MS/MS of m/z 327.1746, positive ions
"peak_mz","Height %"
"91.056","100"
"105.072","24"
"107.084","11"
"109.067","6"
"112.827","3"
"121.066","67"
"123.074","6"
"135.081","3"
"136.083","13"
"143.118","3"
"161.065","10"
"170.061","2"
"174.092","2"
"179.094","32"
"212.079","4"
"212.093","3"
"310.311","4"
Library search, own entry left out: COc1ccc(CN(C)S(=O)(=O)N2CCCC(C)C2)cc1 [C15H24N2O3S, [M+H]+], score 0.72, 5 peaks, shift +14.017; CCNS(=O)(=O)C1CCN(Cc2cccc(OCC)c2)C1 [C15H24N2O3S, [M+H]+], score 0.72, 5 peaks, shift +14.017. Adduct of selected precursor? [M+H]+. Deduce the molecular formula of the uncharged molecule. C16H26N2O3S. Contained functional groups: sulfonamide; benzene ring. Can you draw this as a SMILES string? CCOc1ccccc1CN(C)S(=O)(=O)N(C)C(C)C1CC1. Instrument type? Bruker timsTOF Pro 2. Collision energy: 40 eV. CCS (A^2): 259.0.
